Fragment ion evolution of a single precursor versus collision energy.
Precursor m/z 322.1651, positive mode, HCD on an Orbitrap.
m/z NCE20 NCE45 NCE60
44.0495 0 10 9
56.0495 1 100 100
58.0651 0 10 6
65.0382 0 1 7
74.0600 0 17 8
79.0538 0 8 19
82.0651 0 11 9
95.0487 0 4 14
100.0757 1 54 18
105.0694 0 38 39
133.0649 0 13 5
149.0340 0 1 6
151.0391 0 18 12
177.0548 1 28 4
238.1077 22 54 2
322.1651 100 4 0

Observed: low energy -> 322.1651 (C17H24NO5+) base peak; high energy -> 56.0495 (C3H6N+) base peak.
adduct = [M+H]+
fragments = 238.1077 C12H16NO4+; 177.0548 C10H9O3+; 151.0391 C8H7O3+; 133.0649 C9H9O+; 105.0694 C8H9+; 100.0757 C5H10NO+; 95.0487 C6H7O+; 82.0651 C5H8N+
formula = C17H23NO5
name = 4-(2-hydroxy-3-{8-oxa-5-azaspiro[3.5]nonan-5-yl}propoxy)benzoic acid
smiles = O=C(O)c1ccc(OCC(O)CN2CCOCC23CCC3)cc1
